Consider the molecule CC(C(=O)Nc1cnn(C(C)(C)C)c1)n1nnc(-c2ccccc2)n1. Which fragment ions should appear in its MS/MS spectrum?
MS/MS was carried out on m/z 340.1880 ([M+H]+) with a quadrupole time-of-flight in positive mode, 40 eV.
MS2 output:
82.040/10 C3H4N3+
83.048/7
104.050/38 C7H6N+
110.035/100 C4H4N3O+
110.072/7 C5H8N3+
145.076/16
147.092/9
170.072/24
186.091/14
187.097/9
228.124/7
256.119/13
Collision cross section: 194.9
